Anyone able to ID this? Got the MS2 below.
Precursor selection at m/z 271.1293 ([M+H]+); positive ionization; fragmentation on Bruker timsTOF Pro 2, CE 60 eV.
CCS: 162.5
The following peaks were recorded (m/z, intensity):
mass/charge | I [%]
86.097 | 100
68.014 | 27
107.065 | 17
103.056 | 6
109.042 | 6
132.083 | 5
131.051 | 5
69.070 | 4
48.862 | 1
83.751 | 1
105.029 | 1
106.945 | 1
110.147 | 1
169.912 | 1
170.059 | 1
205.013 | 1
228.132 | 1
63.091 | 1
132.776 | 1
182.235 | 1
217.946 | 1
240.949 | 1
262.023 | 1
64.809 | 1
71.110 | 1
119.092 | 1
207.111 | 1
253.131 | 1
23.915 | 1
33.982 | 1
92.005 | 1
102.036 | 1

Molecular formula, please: C12H18N2O5
Top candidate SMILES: CCCCC(NC(=O)c1c(CO)noc1C)C(=O)O
